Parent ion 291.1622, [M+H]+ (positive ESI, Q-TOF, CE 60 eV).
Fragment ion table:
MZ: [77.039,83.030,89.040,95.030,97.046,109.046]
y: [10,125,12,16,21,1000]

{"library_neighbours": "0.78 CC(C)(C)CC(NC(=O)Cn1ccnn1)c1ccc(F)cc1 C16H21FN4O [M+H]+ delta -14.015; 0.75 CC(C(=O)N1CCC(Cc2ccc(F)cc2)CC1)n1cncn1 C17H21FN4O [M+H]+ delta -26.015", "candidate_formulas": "C15H19FN4O (+2.2 ppm), C9H21F3N4O3 (-5.7 ppm), C16H28Cl2 (-6.5 ppm), C14H23FO5 (+6.8 ppm); 17 CHNOPSFCl formulas within 10 ppm", "formula": "C15H19FN4O", "smiles": "CC(C)(C)N(Cc1ccc(F)cc1)C(=O)Cn1ccnn1"}
